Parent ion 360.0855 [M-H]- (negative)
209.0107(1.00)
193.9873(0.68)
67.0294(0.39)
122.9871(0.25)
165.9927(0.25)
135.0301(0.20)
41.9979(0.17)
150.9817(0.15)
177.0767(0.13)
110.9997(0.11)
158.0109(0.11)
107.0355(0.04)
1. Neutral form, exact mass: 361.0942
2. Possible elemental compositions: C13H22ClF2NO4S (+0.5 ppm), C11H21FNO9P (-2.8 ppm), C16H16ClN5O3 (-3.9 ppm); 52 CHNOPSFCl formulas within 5 ppm
3. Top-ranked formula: C16H16ClN5O3
4. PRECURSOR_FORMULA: C16H15ClN5O3-
5. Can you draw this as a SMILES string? COc1ccc(Cl)cc1C(=O)Nc1nnc(-c2ccnn2C(C)C)o1
6. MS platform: Orbitrap ID-X
7. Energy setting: 60% (normalized)
